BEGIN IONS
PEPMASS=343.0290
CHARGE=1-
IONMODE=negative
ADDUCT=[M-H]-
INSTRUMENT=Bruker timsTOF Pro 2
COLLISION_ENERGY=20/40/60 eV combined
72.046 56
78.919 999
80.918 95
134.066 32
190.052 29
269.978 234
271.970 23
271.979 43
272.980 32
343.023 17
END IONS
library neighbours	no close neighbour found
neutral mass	344.0372
formula	C13H17BrN2O4
diagnostic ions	78.919 = bromide
name	2-[1-(5-bromofuran-3-carbonyl)-3-hydroxypiperidin-3-yl]-N-methylacetamide
smiles	C1(O)(CC(=O)NC)CCCN(C(=O)c2coc(Br)c2)C1
